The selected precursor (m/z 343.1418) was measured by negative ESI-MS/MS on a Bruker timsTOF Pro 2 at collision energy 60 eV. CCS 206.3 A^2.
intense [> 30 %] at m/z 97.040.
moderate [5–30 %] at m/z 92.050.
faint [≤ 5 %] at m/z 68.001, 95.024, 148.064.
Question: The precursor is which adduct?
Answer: [M-H]-
Question: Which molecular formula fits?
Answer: C17H20N4O4
Question: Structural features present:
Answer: carboxylic acid, amide, pyridine
Question: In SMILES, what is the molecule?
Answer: O=C(NC1(c2noc(CC)n2)CCCC1)c1ccc(C(=O)O)c(C)n1
Question: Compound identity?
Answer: 6-{[1-(5-ethyl-1,2,4-oxadiazol-3-yl)cyclopentyl]carbamoyl}-2-methylpyridine-3-carboxylic acid
